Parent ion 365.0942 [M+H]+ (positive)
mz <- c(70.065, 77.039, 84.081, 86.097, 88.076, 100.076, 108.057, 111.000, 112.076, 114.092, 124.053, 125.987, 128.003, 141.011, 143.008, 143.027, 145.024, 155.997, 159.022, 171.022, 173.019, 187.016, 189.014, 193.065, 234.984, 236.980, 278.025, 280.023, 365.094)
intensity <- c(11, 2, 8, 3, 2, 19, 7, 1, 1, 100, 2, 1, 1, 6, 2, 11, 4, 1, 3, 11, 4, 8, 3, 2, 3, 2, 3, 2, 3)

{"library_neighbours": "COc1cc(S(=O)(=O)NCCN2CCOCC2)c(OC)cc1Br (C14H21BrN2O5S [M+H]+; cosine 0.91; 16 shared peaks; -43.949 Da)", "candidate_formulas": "C15H17ClN6OS (-1.1 ppm), C14H21ClN2O5S (+2.6 ppm), C10H12ClF3N10 (-4.9 ppm); 143 CHNOPSFCl formulas within 10 ppm", "formula": "C14H21ClN2O5S", "diagnostic_ions": "100.076 = methylene-morpholinium, 77.039 = phenyl", "smiles": "COc1cc(S(=O)(=O)NCCN2CCOCC2)c(OC)cc1Cl", "instrument": "Bruker timsTOF Pro 2", "collision_energy": "40 eV", "ccs": "182.1"}
